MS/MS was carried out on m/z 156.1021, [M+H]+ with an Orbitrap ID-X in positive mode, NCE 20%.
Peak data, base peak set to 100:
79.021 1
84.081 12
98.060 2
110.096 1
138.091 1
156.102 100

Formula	C8H13NO2
Name	Scopine
Smiles	CN1C2CC(O)CC1C1OC12
Reported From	Datura stramonium, Anthocercis myosotidea
